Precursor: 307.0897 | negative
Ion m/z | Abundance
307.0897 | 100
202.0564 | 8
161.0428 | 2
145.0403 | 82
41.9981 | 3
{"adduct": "[M-H]-", "formula": "C18H16N2OS", "smiles": "c1ccccc1C(=O)Nc1nc(-c2ccc(C)cc2C)cs1", "name": "INH1", "instrument": "Orbitrap ID-X", "collision_energy": "NCE 20/45/60 merged"}
